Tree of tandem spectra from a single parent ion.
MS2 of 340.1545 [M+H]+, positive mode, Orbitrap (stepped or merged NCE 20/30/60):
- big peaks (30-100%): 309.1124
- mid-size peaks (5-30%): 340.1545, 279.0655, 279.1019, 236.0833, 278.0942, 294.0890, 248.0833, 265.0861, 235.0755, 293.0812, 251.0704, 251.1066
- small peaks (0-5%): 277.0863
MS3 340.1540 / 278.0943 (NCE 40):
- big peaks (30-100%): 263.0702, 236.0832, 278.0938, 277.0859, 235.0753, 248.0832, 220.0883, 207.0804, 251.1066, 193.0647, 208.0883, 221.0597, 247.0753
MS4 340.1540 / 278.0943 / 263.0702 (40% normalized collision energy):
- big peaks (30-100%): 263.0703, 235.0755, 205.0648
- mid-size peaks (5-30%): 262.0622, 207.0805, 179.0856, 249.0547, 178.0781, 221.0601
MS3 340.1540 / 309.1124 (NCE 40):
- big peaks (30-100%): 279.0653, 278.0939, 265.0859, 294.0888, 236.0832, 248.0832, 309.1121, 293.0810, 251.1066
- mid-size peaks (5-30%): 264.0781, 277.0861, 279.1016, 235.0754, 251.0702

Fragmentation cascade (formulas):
C20H22NO4+, minus C2H8NO gives C18H14O3+, minus CH3 gives C17H11O3+
C20H22NO4+, minus CH5N gives C19H17O4+
FORMULA: C20H21NO4
NAME: Crebanine
SMILES: COc1ccc2c(c1OC)CC1c3c(cc4c(c3-2)OCO4)CCN1C
